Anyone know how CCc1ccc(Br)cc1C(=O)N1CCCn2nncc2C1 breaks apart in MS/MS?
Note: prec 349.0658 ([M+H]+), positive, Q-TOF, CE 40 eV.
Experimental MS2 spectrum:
```text
104.0628,0.07
132.0574,0.21
168.9652,0.07
192.9650,0.06
210.9758,1.00
349.0662,0.12
```
Collision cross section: 176.1
